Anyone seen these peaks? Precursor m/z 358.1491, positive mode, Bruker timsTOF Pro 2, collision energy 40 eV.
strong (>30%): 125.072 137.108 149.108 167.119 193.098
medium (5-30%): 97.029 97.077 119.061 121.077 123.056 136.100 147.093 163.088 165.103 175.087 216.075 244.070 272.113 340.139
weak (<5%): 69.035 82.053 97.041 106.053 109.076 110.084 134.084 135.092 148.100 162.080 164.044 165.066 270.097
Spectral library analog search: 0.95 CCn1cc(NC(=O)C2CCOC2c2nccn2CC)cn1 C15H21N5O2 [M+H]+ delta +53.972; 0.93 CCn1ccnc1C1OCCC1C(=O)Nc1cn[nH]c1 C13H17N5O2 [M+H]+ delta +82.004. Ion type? [M+H]+. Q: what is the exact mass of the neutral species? 357.1413. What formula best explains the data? C15H18F3N5O2. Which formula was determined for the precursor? C15H19F3N5O2+. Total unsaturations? 8. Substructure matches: amide, imidazole, pyrazole, trifluoromethyl. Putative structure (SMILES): CCn1ccnc1C1OCCC1C(=O)Nc1cnn(CC(F)(F)F)c1. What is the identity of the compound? (2R,3R)-2-(1-ethyl-1H-imidazol-2-yl)-N-[1-(2,2,2-trifluoroethyl)-1H-pyrazol-4-yl]oxolane-3-carboxamide.
